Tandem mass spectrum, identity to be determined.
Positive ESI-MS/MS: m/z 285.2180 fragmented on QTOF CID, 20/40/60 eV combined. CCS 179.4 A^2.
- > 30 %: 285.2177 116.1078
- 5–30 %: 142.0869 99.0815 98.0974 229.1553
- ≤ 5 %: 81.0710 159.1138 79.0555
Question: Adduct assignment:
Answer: [M+H]+
Question: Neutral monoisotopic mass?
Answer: 284.2100
Question: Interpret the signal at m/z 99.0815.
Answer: C6H11O+
Question: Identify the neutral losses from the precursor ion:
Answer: C4H8 (butene) to 229.1553
Question: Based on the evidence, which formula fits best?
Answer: C15H28N2O3
Question: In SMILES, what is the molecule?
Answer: CC(C)(C)OC1CC(NC(=O)N2CCC(CCO)C2)C1
